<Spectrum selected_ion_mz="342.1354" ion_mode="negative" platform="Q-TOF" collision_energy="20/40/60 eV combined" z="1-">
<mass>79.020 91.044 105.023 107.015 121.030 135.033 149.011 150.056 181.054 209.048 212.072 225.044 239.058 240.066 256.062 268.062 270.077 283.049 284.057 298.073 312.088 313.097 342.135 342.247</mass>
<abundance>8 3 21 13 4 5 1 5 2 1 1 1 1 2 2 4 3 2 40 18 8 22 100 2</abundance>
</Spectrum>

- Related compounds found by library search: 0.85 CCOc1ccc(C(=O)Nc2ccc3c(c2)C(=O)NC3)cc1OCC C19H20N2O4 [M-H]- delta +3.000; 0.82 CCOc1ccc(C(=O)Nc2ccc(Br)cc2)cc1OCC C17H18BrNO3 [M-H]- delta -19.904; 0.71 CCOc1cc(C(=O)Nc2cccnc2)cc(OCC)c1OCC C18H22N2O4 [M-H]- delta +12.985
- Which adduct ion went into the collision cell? [M-H]-
- Calculate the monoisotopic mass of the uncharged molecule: 343.1420
- Formulas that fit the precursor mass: C19H21NO5 (+2.1 ppm), C10H26N5O4PS (-4.8 ppm), C20H22FNOS (+6.0 ppm), C16H25NO5S (-7.8 ppm); 53 CHNOPSFCl formulas within 10 ppm
- Composition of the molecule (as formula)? C19H21NO5
- Which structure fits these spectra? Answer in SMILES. CCOc1ccc(C(=O)Nc2ccc(C(=O)OC)cc2)cc1OCC
